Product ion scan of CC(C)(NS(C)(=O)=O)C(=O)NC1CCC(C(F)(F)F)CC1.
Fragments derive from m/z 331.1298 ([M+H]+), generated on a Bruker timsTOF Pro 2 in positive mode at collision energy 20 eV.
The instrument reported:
120.0485[3]  136.0432[65]
168.1000[47]  181.0647[5]
208.1313[75]  236.1259[38]
253.1521[3]  331.1304[100]
